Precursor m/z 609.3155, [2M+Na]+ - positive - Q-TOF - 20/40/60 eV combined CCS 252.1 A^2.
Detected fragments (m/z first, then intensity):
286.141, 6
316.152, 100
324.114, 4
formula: C16H23NO4
smiles: CCC(CC)(CO)CNC(=O)c1ccc2c(c1)COCO2
